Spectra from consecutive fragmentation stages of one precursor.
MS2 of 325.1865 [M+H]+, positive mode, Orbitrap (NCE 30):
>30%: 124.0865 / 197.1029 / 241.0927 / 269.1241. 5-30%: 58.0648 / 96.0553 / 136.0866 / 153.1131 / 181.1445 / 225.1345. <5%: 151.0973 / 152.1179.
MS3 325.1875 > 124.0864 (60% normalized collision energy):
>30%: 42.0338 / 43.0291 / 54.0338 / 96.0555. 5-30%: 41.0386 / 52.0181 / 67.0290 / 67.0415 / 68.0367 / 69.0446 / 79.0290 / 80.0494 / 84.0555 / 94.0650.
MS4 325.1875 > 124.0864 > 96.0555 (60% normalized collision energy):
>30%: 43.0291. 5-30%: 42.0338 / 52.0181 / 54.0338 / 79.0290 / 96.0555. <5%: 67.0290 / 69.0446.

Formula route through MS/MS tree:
C15H25N4O4+ -(C9H15NO4)-> C6H10N3+ -(C2H4)-> C4H6N3+
Formula	C15H24N4O4
Class	Organoheterocyclic compounds > Pyrrolopyrazoles
Smiles	CCOC(=O)n1nc(N)c2c1C(C)(C)N(C(=O)OC(C)(C)C)C2
